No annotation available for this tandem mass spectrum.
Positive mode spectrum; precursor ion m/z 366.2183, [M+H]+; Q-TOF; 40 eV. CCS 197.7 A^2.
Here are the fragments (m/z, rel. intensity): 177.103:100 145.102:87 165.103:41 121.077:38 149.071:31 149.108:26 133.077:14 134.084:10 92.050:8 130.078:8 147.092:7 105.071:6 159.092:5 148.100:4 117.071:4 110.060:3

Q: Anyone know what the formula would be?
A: C22H27N3O2
Q: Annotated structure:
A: Cc1cc(C)cc(C2(C(=O)NCc3cccnc3N3CCOCC3)CC2)c1
